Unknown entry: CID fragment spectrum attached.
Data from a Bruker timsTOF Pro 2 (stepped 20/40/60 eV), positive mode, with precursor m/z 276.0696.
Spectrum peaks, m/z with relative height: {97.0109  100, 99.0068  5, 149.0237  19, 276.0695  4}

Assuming [M+H]+, what neutral mass results? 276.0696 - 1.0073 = 275.0623 Da.
There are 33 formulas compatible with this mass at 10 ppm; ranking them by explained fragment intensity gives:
C9H8F3N5O2 -2.5 ppm, 100%
C14H13NO3S +2.6 ppm, 100%
C12H15F2NS2 +3.4 ppm, 100%
C11H11F2NO5 +6.5 ppm, 100%
C6H9F4N5O3 -6.6 ppm, 100%
Tied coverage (C14H13NO3S / C9H8F3N5O2). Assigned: C14H13NO3S | +2.6 ppm | RDBE 9
Reading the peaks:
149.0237 C8H5O3+, loss of C6H9NS
97.0109 C5H5S+, loss of C9H9NO3
Pieces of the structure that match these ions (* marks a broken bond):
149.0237 *C(=O)c1ccc(C(=O)O)cc1
97.0109 *Cc1ccsc1
These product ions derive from CN(Cc1ccsc1)C(=O)c1ccc(C(=O)O)cc1, molecular formula C14H13NO3S.
